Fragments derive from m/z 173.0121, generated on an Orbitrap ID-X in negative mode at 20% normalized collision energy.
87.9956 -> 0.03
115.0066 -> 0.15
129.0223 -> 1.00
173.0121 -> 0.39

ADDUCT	[M-H]-
FORMULA	C6H7ClN2O2
FRAGMENTS	129.0223 C5H6ClN2-; 115.0066 C4H4ClN2-
NEUTRAL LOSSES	CO2 (carbon dioxide) to 129.0223
SMILES	Cc1nn(CC(=O)O)cc1Cl
